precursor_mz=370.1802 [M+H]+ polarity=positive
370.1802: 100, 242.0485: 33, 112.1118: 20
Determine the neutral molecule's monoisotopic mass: 369.1722
Candidate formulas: C17H24F5NO2 (+0.6 ppm), C10H24F5N7S (-1.3 ppm), C17H27N3O4S (+1.9 ppm); 34 CHNOPSFCl formulas within 5 ppm
Suggest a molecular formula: C17H27N3O4S
Which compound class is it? Benzenoids > Benzene and substituted derivatives > Benzoic acids and derivatives
What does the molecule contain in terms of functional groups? amide; sulfone; methoxy; tertiary amine; aniline nitrogen; benzene ring; pyrrolidine
Putative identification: amisulpride
Structure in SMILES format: CCN1CCCC1CNC(=O)c1cc(S(=O)(=O)CC)c(N)cc1OC
Which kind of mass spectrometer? Orbitrap ID-X
CE: 20% (normalized)
